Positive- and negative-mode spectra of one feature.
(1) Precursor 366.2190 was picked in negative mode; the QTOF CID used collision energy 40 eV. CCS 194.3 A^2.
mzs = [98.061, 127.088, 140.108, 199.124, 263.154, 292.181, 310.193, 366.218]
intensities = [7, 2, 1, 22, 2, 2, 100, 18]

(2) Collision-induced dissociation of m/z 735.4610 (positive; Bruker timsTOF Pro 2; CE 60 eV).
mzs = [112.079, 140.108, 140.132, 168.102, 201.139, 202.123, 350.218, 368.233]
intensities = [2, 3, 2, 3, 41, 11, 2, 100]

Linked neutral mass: 367.2263 from 366.2190 as [M-H]-; 367.2269 from 735.4610 as [2M+H]+
What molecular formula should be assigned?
C22H29N3O2
Fragment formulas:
from the [M-H]- precursor, 310.193 C19H24N3O-; 199.124 C13H15N2-; 98.061 C5H8NO-
Annotation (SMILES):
CCC(=O)N1CCCC(C(=O)Nc2c(C(C)C)c(C)nc3ccccc23)C1
